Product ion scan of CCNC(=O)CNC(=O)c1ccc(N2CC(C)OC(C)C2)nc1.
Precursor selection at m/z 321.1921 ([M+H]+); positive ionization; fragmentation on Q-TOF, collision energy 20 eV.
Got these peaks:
m/z, Height
321.1929, 0.900
276.1349, 0.118
263.1512, 0.034
248.1403, 0.282
230.1288, 0.021
219.1135, 1.000
190.0981, 0.066
161.0714, 0.033
CCS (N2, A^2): 187.5
